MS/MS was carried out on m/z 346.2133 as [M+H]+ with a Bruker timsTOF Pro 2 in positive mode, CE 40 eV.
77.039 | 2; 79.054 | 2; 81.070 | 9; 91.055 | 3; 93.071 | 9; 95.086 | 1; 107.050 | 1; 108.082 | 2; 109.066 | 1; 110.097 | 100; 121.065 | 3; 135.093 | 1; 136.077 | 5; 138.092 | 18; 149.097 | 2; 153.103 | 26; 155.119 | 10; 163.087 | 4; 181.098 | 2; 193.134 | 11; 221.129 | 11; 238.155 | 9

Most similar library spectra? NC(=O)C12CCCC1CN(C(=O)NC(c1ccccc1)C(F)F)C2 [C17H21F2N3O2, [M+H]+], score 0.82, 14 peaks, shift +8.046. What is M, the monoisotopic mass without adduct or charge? 345.2052. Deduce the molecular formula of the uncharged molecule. C19H27N3O3. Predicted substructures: amide, urea, benzene ring, pyrrolidine. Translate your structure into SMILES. c1(C)cccc(OCC(C)NC(=O)N2CC3CCCC3(C(N)=O)C2)c1.
